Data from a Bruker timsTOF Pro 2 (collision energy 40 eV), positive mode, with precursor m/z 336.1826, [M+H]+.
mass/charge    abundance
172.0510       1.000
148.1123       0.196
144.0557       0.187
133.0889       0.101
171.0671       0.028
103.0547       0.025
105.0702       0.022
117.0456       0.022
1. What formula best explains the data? C19H21N5O
2. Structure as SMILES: CN(C)CC(NC(=O)c1ccc(-c2ncn[nH]2)cc1)c1ccccc1
3. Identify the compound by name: N-[2-(dimethylamino)-1-phenylethyl]-4-(1H-1,2,4-triazol-5-yl)benzamide
